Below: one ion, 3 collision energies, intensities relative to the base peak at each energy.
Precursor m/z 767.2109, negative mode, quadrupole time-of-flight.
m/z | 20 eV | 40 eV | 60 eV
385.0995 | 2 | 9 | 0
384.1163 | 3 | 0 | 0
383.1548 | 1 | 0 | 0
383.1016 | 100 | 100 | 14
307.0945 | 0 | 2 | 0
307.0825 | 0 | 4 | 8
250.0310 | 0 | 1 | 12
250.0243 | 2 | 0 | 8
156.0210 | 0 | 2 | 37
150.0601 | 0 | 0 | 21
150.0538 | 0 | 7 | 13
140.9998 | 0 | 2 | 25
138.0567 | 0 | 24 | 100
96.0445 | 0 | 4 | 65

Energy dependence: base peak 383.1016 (C17H20ClN2O6-) at low CE -> 138.0567 (C7H8NO2-) at high CE.
Question: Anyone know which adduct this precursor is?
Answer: [2M-H]-
Question: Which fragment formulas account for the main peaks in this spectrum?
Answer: 383.1016 C17H20ClN2O6-, 138.0567 C7H8NO2-, 96.0445 C5H6NO-
Question: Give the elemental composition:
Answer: C17H21ClN2O6
Question: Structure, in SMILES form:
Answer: COCC(C)(NC(=O)C1CC(=O)N(c2cc(Cl)ccc2OC)C1)C(=O)O
Question: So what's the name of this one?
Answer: 2-{[1-(5-chloro-2-methoxyphenyl)-5-oxopyrrolidin-3-yl]formamido}-3-methoxy-2-methylpropanoic acid
